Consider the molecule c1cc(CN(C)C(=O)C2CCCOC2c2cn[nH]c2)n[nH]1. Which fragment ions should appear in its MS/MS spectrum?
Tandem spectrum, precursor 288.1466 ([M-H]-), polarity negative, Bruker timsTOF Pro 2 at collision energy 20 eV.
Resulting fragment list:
strong (>30%): 151.088 [C8H11N2O-] 208.110 [C10H14N3O2-]
medium (5-30%): 178.099 [C9H12N3O-] 288.147 [C14H18N5O2-]
weak (<5%): 258.137 [C13H16N5O-]
Ion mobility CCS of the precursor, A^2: 164.7
